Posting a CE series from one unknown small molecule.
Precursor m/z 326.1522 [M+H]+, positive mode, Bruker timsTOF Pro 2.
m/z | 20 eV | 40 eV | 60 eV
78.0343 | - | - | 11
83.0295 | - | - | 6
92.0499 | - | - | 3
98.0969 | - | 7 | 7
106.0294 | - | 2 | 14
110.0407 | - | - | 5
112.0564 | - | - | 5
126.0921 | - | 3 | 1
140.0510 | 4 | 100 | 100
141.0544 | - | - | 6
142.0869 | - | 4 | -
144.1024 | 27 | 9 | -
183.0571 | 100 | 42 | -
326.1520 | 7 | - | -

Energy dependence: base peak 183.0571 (C8H8FN2O2+) at low CE -> 140.0510 (C7H7FNO+) at high CE.
Major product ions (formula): 183.0571 C8H8FN2O2+, 144.1024 C7H14NO2+, 140.0510 C7H7FNO+, 78.0343 C5H4N+
Which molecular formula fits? C15H20FN3O4
Please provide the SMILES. COc1ccnc(CNC(=O)N2CCC(C)(C(=O)O)CC2)c1F
